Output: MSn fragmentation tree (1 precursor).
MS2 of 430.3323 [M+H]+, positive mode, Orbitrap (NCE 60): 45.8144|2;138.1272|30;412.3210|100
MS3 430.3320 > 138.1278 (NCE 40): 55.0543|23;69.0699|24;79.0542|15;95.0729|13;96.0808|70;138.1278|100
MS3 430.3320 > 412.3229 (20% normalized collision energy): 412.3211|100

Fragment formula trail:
C27H44NO3+ -(C18H28O3)-> C9H16N+
C27H44NO3+ -(H2O)-> C27H42NO2+
1. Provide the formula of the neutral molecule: C27H43NO3
2. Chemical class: Lipids and lipid-like molecules > Steroids and steroid derivatives > Steroidal alkaloids
3. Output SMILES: CC1CCC2N(C1)CC1C3CC4C(CC(=O)C5CC(O)CCC54C)C3CCC1C2(C)O
4. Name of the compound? Yubeinine
